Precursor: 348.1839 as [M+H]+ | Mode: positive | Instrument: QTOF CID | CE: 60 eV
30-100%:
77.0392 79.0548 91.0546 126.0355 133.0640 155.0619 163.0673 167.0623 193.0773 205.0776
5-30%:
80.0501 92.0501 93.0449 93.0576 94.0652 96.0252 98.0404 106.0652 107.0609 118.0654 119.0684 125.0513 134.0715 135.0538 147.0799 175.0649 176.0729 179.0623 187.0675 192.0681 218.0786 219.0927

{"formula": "C17H22FN5O2", "groups": "alcohol; methoxy; pyridine; pyrrolidine; aryl fluoride", "smiles": "COCc1n[nH]c(C2CN(c3cc(CO)c(F)cn3)CC2C2CC2)n1"}
